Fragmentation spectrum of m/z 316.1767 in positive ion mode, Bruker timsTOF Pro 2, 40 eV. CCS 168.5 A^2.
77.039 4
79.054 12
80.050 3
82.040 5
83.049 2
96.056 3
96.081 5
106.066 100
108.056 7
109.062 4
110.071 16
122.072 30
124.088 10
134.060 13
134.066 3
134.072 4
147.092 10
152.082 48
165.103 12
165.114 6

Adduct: [M+H]+
Formula: C16H21N5O2
Precursor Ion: C16H22N5O2+
Fragments: 165.103 C9H13N2O+, 152.082 C7H10N3O+, 147.092 C9H11N2+, 134.060 C8H8NO+, 124.088 C6H10N3+, 122.072 C6H8N3+, 110.071 C5H8N3+, 106.066 C7H8N+
Rdbe: 9
Smiles: Cc1ccc(C(=O)N(C)CC2OCCC2c2ncn[nH]2)nc1C
